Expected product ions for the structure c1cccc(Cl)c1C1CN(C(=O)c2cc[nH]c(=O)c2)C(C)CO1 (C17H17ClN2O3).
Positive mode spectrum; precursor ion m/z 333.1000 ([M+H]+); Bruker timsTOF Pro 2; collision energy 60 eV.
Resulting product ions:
s (30-100%): 78.0344 / 95.0373 / 96.0453 | m (5-30%): 77.0266 / 94.0295 / 101.0403 / 103.0549 / 121.0400 / 122.0253 / 125.0164 / 137.0152 / 162.0117
CCS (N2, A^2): 169.8
